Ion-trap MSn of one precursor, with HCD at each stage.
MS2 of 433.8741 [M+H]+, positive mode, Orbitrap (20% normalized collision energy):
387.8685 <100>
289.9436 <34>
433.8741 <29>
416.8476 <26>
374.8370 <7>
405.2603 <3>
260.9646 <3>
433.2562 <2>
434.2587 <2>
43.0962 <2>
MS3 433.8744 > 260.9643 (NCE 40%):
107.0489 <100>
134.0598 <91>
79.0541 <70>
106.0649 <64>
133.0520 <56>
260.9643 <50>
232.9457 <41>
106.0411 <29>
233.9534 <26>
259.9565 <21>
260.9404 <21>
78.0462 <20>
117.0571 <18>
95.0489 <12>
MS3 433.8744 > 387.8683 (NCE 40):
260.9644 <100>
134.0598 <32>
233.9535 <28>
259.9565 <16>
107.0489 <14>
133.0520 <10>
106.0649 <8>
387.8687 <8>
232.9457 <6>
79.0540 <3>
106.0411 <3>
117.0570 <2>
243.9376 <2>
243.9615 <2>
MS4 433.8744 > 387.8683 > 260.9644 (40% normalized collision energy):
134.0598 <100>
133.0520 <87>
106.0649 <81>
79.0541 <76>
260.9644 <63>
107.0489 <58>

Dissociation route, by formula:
C9H10I2NO3+ -(CH2IO2)-> C8H8INO+
C9H10I2NO3+ -(CH2O2)-> C8H8I2NO+ -(I)-> C8H8INO+
Q: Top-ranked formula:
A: C9H9I2NO3
Q: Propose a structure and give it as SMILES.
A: NC(Cc1cc(I)c(O)c(I)c1)C(=O)O
Q: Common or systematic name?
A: 3,5-Diiodo-L-tyrosine
Q: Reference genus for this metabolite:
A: Homo
